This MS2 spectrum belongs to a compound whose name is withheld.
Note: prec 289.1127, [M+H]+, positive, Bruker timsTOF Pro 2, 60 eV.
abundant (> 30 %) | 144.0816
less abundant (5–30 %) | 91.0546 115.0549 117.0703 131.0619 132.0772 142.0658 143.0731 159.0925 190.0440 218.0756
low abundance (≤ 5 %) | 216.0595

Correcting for [M+H]+, the parent compound comes out at 289.1127 - 1.0073 = 288.1054 Da.
Of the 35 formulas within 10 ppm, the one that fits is C14H16N4OS (+3.3 ppm, RDBE 9).
Diagnostic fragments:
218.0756 C11H12N3S+, loss of C3H5NO
216.0595 C11H10N3S+, loss of C3H7NO
190.0440 C9H8N3S+, loss of C5H9NO
117.0703 C9H9+, loss of C5H8N4OS
115.0549 C9H7+, loss of C5H10N4OS
91.0546 C7H7+, loss of C7H10N4OS; benzyl/tropylium
Final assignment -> 3-{[5-(2,3-dihydro-1H-inden-5-yl)-1H-1,2,4-triazol-3-yl]sulfanyl}propanamide, C14H16N4OS, NC(=O)CCSc1n[nH]c(-c2ccc3c(c2)CCC3)n1
